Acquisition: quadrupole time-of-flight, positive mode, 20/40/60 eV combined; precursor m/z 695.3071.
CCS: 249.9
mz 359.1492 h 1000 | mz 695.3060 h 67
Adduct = [2M+Na]+
Formula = C19H20N4O2
